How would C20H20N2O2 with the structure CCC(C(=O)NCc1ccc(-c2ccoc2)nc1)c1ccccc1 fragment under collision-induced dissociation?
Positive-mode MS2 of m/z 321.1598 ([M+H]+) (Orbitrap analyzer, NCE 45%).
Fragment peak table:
91.0540 35 C7H7+
119.0854 12 C9H11+
130.0651 8 C9H8N+
158.0599 100 C10H8NO+
159.0678 6 C10H9NO+
173.0710 22 C10H9N2O+
175.0866 31 C10H11N2O+
321.1597 44 C20H21N2O2+
